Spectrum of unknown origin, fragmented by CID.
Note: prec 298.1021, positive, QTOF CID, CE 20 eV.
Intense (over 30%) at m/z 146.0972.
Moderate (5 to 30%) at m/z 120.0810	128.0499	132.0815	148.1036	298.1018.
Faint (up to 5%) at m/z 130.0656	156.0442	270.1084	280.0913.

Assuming [M+H]+, subtracting the adduct gives 298.1021 - 1.0073 = 297.0948 Da for the neutral.
A 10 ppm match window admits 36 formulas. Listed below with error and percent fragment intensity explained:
C13H16FN3O2S +0.3 ppm, 100%
C14H20NO2PS -1.4 ppm, 100%
C16H15N3OS +4.2 ppm, 100%
C18H16ClNO +9.4 ppm, 100%
C17H16NO2P +10.0 ppm, 100%
Tied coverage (C16H15N3OS / C18H16ClNO). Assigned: C16H15N3OS | +4.2 ppm | RDBE 11
Fragment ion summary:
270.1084 C15H16N3S+, loss of carbon monoxide (CO)
146.0972 C10H12N+, loss of C6H4N2OS
132.0815 C9H10N+, loss of C7H6N2OS
128.0499 C9H6N+, loss of C7H10N2OS
120.0810 C8H10N+, loss of C8H6N2OS
Substructures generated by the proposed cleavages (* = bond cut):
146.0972 *C(C)N1CCc2ccccc21
132.0815 *C(*)N1CCc2ccccc21
128.0499 *C(*)N1CCc2ccccc21
120.0810 *N1CCc2ccccc21
The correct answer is 1-{1-[3-(thiophen-2-yl)-1,2,4-oxadiazol-5-yl]ethyl}-2,3-dihydro-1H-indole, C16H15N3OS, SMILES CC(c1nc(-c2cccs2)no1)N1CCc2ccccc21.
